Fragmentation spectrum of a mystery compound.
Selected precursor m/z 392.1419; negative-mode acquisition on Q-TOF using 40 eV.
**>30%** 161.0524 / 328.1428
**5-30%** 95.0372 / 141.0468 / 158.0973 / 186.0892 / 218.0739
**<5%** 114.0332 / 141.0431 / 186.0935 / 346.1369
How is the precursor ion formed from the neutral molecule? [M-H]-. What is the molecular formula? C22H20FN3O3. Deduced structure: O=C(c1ccc(-n2cccn2)c(F)c1)N1CCC(C(=O)O)(c2ccccc2)CC1. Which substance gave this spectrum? 1-[3-fluoro-4-(1H-pyrazol-1-yl)benzoyl]-4-phenylpiperidine-4-carboxylic acid.
